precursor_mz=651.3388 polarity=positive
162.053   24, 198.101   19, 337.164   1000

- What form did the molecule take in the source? [2M+Na]+
- From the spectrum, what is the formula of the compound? C17H22N4O2
- Calculate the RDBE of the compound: 9
- SMILES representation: CCCn1c(NC(=O)C2CCN(C(C)=O)C2)nc2ccccc21
- Identified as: 1-acetyl-N-(1-propyl-1H-1,3-benzodiazol-2-yl)pyrrolidine-3-carboxamide
- MS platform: Bruker timsTOF Pro 2
- Which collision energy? 60 eV
- CCS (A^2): 261.0
